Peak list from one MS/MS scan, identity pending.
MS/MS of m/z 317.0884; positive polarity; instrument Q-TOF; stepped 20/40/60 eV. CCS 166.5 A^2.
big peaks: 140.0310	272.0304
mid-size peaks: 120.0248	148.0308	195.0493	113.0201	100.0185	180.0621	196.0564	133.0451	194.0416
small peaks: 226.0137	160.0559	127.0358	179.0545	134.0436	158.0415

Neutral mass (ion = [M+H]+): 317.0884 - 1.0073 = 316.0811 Da.
Accurate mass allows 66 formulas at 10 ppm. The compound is C12H14F2N4O2S (+1.8 ppm, 7 rings plus double bonds).
Fragment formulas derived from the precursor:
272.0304 C10H8F2N3O2S+, loss of dimethylamine or ethylamine (C2H7N)
113.0201 C6H3F2+, loss of C6H12N4O2S
Confirmed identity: 2-[1-(2,6-difluorophenyl)-1H-1,2,3-triazol-4-yl]-N,N-dimethylethane-1-sulfonamide, C12H14F2N4O2S, CN(C)S(=O)(=O)CCc1cn(-c2c(F)cccc2F)nn1
